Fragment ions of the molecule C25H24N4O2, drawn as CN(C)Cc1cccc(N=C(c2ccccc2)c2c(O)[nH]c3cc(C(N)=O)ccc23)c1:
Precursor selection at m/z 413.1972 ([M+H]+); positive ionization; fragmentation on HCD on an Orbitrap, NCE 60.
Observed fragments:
M/Z | RA
:--- | :---
193.0890 | 0.40
194.0967 | 1.00
204.0813 | 0.55
219.0923 | 0.65
220.0762 | 0.21
222.0920 | 0.46
247.0872 | 0.24
262.0981 | 0.32
265.0978 | 0.26
280.1128 | 0.54
281.1197 | 0.19
282.1168 | 0.24
295.1239 | 0.47
296.1318 | 0.20
297.1397 | 0.47
307.1238 | 0.40
310.1110 | 0.69
323.1189 | 0.27
324.1261 | 0.20
325.1339 | 0.57
